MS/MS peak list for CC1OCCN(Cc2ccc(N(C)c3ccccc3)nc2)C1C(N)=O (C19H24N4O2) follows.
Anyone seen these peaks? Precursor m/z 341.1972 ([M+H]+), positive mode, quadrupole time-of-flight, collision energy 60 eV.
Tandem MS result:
Large (30-100%):
93.058; 94.066; 169.078; 183.092; 197.108
Medium (5-30%):
77.040; 100.077; 170.091; 181.078; 182.085; 185.108; 199.123
